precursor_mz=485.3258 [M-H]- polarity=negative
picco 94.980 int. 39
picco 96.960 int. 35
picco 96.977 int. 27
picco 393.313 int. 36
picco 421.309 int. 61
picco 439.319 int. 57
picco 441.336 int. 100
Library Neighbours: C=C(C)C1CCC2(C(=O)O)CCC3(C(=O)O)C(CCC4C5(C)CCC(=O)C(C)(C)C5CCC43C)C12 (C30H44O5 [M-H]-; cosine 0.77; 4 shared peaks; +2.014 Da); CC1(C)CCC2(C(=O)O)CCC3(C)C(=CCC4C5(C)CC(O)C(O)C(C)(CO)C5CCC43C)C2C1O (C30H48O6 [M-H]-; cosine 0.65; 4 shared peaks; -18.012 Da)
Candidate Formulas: C30H46O5 (-3.0 ppm), C26H50N2O2S2 (+3.5 ppm), C21H40F2N10O (-4.9 ppm); 39 CHNOPSFCl formulas within 5 ppm
Formula: C30H46O5
Fragments: 441.336 C29H45O3-, 439.319 C29H43O3-, 421.309 C29H41O2-
Smiles: C=C(C)C1CCC2(C(=O)O)CCC3(C(=O)O)C(CCC4C5(C)CCC(O)C(C)(C)C5CCC43C)C12
Instrument: Orbitrap ID-X
Collision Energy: NCE 60%
